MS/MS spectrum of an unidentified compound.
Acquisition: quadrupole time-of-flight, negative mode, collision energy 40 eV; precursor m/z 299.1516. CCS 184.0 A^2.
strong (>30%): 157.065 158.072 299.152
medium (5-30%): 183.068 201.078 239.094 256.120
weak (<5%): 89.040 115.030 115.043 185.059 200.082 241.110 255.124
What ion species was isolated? [M-H]-
Neutral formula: C16H20N4O2
Translate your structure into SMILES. Cc1nnc(-c2ccc(C(=O)NC3CCOC3(C)C)cc2)[nH]1
